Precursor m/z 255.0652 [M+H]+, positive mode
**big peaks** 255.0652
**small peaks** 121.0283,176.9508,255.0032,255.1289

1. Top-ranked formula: C15H10O4
2. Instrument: Orbitrap ID-X
3. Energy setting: 20% (normalized)
